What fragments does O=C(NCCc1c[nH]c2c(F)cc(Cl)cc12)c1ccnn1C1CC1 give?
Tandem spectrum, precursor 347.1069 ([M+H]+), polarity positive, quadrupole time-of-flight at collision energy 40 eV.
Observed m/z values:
Masse 95.024 Int. 78 "C4H3N2O+"; Masse 161.064 Int. 69 "C10H8FN+"; Masse 186.072 Int. 34; Masse 195.025 Int. 100; Masse 196.032 Int. 55 "C10H8ClFN+"; Masse 200.087 Int. 30; Masse 201.095 Int. 35
Collision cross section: 174.0
